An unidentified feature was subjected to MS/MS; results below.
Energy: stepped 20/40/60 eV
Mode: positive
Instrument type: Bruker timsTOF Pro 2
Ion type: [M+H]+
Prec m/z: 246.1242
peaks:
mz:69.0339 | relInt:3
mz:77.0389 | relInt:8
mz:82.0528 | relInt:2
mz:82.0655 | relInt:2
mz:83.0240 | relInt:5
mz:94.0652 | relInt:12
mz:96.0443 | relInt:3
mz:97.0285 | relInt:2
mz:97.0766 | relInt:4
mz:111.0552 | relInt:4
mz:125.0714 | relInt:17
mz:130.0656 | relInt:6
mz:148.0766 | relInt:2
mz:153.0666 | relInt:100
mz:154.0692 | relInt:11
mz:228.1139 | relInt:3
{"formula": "C13H15N3O2", "smiles": "Cc1noc(CCCC(=O)Nc2ccccc2)n1"}
